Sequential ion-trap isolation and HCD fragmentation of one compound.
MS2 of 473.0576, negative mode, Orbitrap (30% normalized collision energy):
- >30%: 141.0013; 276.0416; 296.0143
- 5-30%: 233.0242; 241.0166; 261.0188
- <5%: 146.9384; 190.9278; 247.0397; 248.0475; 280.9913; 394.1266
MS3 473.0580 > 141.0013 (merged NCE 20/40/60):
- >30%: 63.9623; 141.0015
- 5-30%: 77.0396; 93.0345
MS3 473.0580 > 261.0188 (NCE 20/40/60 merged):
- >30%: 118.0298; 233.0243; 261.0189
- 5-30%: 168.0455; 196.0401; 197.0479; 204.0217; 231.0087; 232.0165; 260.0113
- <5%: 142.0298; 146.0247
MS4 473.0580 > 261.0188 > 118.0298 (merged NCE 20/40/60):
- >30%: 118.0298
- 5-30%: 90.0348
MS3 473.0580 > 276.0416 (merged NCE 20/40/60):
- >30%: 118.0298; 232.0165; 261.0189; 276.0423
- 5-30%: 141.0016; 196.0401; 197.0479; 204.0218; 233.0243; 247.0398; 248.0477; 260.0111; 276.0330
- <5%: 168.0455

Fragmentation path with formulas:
C22H18ClN2O6S- -(C16H13ClN2O4)-> C6H5O2S-
1. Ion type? [M-H]-
2. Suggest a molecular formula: C22H19ClN2O6S
3. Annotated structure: COc1ccc(Cl)cc1N(CC(=O)Nc1ccc2c(c1)OCO2)S(=O)(=O)c1ccccc1
